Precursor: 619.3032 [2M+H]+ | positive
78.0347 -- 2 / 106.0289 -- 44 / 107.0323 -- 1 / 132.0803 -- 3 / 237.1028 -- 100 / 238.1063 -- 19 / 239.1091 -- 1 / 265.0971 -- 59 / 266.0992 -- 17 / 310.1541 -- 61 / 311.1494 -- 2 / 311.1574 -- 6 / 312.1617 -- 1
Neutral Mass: 309.1477
Formula: C18H19N3O2
Fragments: 310.1541 C18H20N3O2+; 265.0971 C16H13N2O2+; 237.1028 C15H13N2O+; 106.0289 C6H4NO+
Rdbe: 11
Smiles: CCNC(=O)C1Cc2ccccc2CN1C(=O)c1cccnc1
Name: (3R)-N-ethyl-2-(pyridine-3-carbonyl)-1,2,3,4-tetrahydroisoquinoline-3-carboxamide
Instrument: Bruker timsTOF Pro 2
Collision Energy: 20/40/60 eV combined
Ccs: 247.5
